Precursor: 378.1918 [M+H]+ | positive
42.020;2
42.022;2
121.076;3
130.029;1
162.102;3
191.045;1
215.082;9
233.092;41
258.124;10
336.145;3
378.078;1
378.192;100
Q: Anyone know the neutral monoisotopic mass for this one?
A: 377.1852
Q: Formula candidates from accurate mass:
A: C11H29F2N7OS2 (+0.6 ppm), C21H23N5O2 (-1.7 ppm), C12H25FN9O2P (-2.0 ppm), C14H28F4N3O2P (-2.7 ppm), C17H32Cl2F3N (-4.9 ppm); 32 CHNOPSFCl formulas within 5 ppm
Q: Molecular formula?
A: C21H23N5O2
Q: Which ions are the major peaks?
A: 258.124 C14H16N3O2+; 215.082 C12H11N2O2+; 162.102 C9H12N3+
Q: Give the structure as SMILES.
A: CC(C)n1nc(C(=O)N2CCN(c3ccccn3)CC2)c2ccccc2c1=O
Q: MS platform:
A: Orbitrap ID-X
Q: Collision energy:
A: NCE 20
